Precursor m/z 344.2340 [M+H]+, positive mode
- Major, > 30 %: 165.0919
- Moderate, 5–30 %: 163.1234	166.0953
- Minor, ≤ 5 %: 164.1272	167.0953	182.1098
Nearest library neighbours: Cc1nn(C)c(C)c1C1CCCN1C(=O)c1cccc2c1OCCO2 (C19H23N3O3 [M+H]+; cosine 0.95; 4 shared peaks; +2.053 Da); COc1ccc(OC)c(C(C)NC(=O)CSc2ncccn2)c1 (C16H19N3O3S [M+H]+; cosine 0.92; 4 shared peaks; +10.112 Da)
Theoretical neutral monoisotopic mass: 343.2260
Possible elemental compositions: C11H31FN7O2P (+1.9 ppm), C20H29N3O2 (+2.2 ppm), C19H34ClNO2 (-3.2 ppm), C10H27F2N9O2 (+3.3 ppm), C14H31F2N3O4 (-4.5 ppm); 21 CHNOPSFCl formulas within 10 ppm
What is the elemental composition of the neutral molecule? C20H29N3O2
Which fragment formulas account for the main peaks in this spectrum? 165.0919 C10H13O2+, 163.1234 C10H15N2+
Key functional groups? methoxy; secondary amine; benzene ring; pyrazole
What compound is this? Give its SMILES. COc1ccc(CNC2CCCc3cnn(C(C)C)c32)c(C)c1OC
Which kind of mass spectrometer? Bruker timsTOF Pro 2
Collision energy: 20 eV
CCS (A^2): 187.1
